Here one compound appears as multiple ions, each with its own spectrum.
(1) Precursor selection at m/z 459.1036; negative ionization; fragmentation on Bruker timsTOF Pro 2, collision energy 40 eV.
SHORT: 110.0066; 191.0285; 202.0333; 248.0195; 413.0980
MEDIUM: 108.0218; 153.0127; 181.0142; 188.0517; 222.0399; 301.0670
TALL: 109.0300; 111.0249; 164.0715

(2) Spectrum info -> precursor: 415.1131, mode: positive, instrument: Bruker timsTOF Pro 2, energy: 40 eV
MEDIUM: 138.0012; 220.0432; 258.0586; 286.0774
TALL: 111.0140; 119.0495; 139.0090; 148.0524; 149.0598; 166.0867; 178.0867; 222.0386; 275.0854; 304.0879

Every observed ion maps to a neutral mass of 414.1054 from 459.1036 as [M+HCOO]-, 414.1058 from 415.1131 as [M+H]+.
Question: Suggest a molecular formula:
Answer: C21H19FN2O4S
Question: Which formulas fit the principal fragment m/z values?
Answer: from the [M+H]+ precursor, 304.0879 C15H16N2O3S+, 178.0867 C10H12NO2+, 166.0867 C9H12NO2+, 139.0090 C6H5NOS+, 111.0140 C5H5NS+
Question: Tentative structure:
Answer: O=C(Cc1csc(COc2ccc(F)cc2)n1)NCC1COc2ccccc2O1
